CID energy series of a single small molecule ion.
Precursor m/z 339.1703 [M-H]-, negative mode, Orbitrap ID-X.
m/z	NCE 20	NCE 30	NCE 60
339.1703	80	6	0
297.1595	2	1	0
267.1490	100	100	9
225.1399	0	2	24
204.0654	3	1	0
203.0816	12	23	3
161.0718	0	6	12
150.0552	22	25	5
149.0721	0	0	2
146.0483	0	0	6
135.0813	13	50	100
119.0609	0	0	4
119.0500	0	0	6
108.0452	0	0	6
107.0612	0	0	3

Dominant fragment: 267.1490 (C17H19N2O-) at low energy, 135.0813 (C9H11O-) at high energy.
Question: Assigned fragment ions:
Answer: 267.1490 C17H19N2O-; 203.0816 C11H11N2O2-; 161.0718 C9H9N2O-; 135.0813 C9H11O-
Question: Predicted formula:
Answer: C20H24N2O3
Question: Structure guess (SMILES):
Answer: CC(=O)Nc1cccc(NC(=O)C(C)Oc2ccc(C(C)C)cc2)c1
